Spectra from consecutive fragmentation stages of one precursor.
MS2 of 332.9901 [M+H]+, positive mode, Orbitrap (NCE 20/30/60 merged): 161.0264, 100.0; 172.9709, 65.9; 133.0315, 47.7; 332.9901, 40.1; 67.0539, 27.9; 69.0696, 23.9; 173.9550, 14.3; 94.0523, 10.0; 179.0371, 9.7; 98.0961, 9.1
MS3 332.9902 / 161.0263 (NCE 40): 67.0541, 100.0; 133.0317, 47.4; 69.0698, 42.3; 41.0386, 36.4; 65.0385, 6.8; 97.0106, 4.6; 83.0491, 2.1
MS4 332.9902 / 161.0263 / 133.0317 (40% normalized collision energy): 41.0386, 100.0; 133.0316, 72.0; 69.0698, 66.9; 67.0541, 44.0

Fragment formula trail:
C11H14BrN2O3S+, minus C5H5BrN2 gives C6H9O3S+, minus CO gives C5H9O2S+
1. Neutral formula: C11H13BrN2O3S
2. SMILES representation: C1CS(=O)(=O)CC1CC(=O)Nc1ccc(Br)cn1
3. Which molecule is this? N-(5-bromopyridin-2-yl)-2-(1,1-dioxo-1lambda6-thiolan-3-yl)acetamide
